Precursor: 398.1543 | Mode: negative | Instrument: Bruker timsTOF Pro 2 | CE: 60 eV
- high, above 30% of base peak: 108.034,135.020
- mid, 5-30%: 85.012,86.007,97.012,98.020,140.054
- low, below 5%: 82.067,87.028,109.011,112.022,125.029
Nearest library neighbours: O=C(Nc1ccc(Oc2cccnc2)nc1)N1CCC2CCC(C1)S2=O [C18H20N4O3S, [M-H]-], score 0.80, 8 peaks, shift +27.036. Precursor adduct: [M-H]-. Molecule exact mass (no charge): 399.1617. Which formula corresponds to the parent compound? C21H25N3O3S. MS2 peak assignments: 135.020 C6H3N2O2-, 108.034 C5H4N2O-, 85.012 C4H5S-. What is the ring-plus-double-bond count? 11. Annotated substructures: urea, benzene ring, pyridine. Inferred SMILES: O=C(Nc1ccc(OCCc2ccccc2)nc1)N1CCC2CCC(C1)S2=O.
